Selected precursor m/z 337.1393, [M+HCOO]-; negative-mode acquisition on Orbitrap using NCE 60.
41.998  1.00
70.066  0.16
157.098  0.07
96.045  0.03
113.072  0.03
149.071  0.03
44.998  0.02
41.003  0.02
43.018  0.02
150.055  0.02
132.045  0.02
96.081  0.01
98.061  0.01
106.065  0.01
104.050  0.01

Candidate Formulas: C15H23ClF2O (+1.9 ppm), C14H23F2O2P (+2.5 ppm), C15H20N2O4 (-4.1 ppm), C13H19F3N2O2 (+4.2 ppm); 11 CHNOPSFCl formulas within 5 ppm
Formula: C15H20N2O4
Precursor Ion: C16H21N2O6-
Groups: carboxylic acid, urea, benzene ring
Smiles: CC1CC(NC(=O)NCc2cccc(C(=O)O)c2)C(C)O1
Name: 3-({[(2,5-dimethyloxolan-3-yl)carbamoyl]amino}methyl)benzoic acid
